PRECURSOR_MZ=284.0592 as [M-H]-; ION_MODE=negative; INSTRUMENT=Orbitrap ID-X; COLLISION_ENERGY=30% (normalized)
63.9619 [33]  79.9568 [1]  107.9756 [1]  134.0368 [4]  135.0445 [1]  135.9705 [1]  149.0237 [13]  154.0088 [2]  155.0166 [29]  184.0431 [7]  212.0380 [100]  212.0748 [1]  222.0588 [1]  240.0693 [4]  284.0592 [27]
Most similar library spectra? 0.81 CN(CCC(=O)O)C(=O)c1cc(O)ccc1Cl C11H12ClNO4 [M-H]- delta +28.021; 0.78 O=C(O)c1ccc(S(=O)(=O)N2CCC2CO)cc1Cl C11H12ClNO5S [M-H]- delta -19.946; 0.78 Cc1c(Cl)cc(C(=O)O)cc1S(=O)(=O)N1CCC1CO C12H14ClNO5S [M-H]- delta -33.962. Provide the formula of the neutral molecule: C12H15NO5S. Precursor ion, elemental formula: C12H14NO5S-. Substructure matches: carboxylic acid, alcohol, sulfonamide, benzene ring, pyrrolidine. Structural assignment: c1cc(CS(=O)(=O)N2CCC(O)C2)cc(C(=O)O)c1.
